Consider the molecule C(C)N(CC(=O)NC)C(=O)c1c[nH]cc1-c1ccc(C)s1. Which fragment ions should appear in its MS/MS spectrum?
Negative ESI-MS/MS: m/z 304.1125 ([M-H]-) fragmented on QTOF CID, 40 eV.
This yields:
87.056:7[C3H7N2O-] 99.056:7[C4H7N2O-] 102.056:8 113.072:18[C5H9N2O-] 115.087:100[C5H11N2O-] 161.029:7[C9H7NS-] 162.038:67[C9H8NS-] 174.040:7[C10H8NS-] 190.034:3[C10H8NOS-] 215.027:2[C11H7N2OS-] 219.059:3[C11H11N2OS-] 242.039:5[C12H8N3OS-] 244.031:4[C12H8N2O2S-] 247.090:3[C13H15N2OS-] 257.063:3
Collision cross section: 183.7
